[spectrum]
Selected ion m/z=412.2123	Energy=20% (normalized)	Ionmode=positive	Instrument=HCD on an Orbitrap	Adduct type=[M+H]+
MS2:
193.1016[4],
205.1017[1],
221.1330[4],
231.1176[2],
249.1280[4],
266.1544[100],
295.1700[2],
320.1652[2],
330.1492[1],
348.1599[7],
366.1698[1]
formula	C24H29NO5
smiles	CCOC(=O)C(C)CC(Cc1ccc(-c2ccccc2)cc1)NC(=O)CCC(=O)O
name	Sacubitril
